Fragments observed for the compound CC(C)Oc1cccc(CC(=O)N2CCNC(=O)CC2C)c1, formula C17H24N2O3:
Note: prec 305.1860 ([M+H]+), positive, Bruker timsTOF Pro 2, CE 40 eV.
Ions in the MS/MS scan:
77.0391=85 [C6H5+]
79.0548=27 [C6H7+]
86.0604=720 [C4H8NO+]
87.0918=60 [C4H11N2+]
107.0495=999 [C7H7O+]
111.0922=54 [C6H11N2+]
112.0763=484 [C6H10NO+]
129.1028=95 [C6H13N2O+]
149.0967=424 [C10H13O+]
177.1032=198 [C10H13N2O+]
178.0870=338 [C10H12NO2+]
219.1504=91 [C13H19N2O+]
220.1337=156 [C13H18NO2+]
